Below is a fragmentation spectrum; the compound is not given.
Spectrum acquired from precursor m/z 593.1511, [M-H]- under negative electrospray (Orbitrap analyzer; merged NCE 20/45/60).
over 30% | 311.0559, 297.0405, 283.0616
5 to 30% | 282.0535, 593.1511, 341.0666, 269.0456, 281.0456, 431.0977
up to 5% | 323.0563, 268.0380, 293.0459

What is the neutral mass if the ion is [M-H]-? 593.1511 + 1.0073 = 594.1584 Da.
Neutral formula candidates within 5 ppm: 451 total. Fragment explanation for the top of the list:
C26H37Cl2F5OS2 +0.1 ppm, 100%
C27H30O15 -0.2 ppm, 100%
C25H23F5N8O2S -0.2 ppm, 100%
Candidate C27H30O15 preferred (-0.2 ppm, RDBE 13); candidates such as C26H37Cl2F5OS2 achieve the same coverage only with more heteroatom kinds.
Explained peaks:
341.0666 C18H13O7-, loss of C9H16O8
311.0559 C17H11O6-, loss of C10H18O9
297.0405 C16H9O6-, loss of C11H20O9
283.0616 C16H11O5-, loss of C11H18O10
282.0535 C16H10O5-, loss of C11H19O10
Predicted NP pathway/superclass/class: Shikimates and Phenylpropanoids; Flavonoids; Flavones
Verdict: Saponarin, formula C27H30O15, SMILES C(O)C1OC(Oc2cc3oc(-c4ccc(O)cc4)cc(=O)c3c(O)c2C2OC(CO)C(O)C(O)C2O)C(O)C(O)C1O.
Heads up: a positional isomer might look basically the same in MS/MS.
